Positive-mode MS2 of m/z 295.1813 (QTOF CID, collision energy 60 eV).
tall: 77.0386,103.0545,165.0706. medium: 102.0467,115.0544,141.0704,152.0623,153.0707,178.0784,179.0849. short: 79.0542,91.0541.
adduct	[M+H]+
candidate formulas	C16H23FN2O2 (-1.1 ppm), C19H22N2O (+2.8 ppm), C17H27O2P (-2.9 ppm), C13H24F2N2O3 (-5.0 ppm), C14H22F4N2 (+7.2 ppm); 14 CHNOPSFCl formulas within 10 ppm
formula	C19H22N2O
fragments	178.0784 C14H10+, 103.0545 C8H7+, 77.0386 C6H5+
diagnostic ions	77.0386 = phenyl
smiles	O=C(NCC1CC1)NC(Cc1ccccc1)c1ccccc1
